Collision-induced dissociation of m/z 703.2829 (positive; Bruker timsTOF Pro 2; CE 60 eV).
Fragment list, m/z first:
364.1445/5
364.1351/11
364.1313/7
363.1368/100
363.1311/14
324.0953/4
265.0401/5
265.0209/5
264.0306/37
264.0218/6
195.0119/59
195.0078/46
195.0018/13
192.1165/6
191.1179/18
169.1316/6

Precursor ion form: [2M+Na]+
Chemical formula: C16H24N2O4S
Exercise: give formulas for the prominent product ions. 264.0306 C10H11NNaO4S+; 191.1179 C11H15N2O+; 169.1316 C7H18N2NaO+
Compound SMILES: CC1CCCCN1C(=O)NCCOc1ccc(S(C)(=O)=O)cc1
